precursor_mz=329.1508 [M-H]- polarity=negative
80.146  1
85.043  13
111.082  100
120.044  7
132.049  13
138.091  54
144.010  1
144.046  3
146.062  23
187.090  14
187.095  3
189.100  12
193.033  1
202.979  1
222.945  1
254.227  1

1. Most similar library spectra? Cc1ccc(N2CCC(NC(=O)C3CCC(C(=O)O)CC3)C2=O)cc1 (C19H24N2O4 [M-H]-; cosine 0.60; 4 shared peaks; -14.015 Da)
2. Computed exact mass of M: 330.1580
3. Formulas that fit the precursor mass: C18H22N2O4 (+0.4 ppm), C18H25ClF2O (+5.7 ppm), C12H24F2N2O6 (-6.6 ppm), C16H21F3N2O2 (+7.8 ppm), C13H28F2N2OS2 (-9.2 ppm); 49 CHNOPSFCl formulas within 10 ppm
4. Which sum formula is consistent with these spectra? C18H22N2O4
5. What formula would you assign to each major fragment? 187.090 C11H11N2O-; 146.062 C9H8NO-; 138.091 C8H12NO-; 120.044 C7H6NO-; 111.082 C7H11O-
6. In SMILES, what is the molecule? O=C(O)c1cccc(C(=O)N2CCN(C(=O)C3CCCC3)CC2)c1
7. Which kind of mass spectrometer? Bruker timsTOF Pro 2
8. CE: 60 eV
9. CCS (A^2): 191.2
